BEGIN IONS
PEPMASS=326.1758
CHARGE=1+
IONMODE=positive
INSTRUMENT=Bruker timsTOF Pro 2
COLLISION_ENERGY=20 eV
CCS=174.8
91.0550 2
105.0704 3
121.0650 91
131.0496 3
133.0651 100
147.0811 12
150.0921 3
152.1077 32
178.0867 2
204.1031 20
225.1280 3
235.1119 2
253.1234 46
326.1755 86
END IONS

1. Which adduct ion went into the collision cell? [M+H]+
2. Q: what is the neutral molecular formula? C20H23NO3
3. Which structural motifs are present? amide; methoxy; benzene ring
4. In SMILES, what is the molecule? COc1cccc(CN(C)C(=O)CC2OCCc3ccccc32)c1
